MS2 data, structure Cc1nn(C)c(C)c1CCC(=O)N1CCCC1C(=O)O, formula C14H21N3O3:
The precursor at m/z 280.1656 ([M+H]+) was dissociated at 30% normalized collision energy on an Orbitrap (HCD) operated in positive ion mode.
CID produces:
	70.065 [6] [C4H8N+]
	116.071 [17] [C5H10NO2+]
	123.092 [100] [C7H11N2+]
	165.102 [44] [C9H13N2O+]
	183.113 [7]
	280.166 [17] [C14H22N3O3+]
